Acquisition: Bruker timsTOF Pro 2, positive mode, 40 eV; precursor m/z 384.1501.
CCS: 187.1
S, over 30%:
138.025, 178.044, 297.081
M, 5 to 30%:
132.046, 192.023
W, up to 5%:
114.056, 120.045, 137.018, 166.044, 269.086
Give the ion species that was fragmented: [M+H]+. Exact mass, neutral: 383.1416. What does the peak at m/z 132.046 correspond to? C8H6NO+. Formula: C19H21N5O2S. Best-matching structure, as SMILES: Cn1cc(-c2csc(CNc3ccc(C(=O)N4CCOCC4)cc3)n2)cn1. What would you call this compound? N-{[4-(1-methyl-1H-pyrazol-4-yl)-1,3-thiazol-2-yl]methyl}-4-(morpholine-4-carbonyl)aniline.
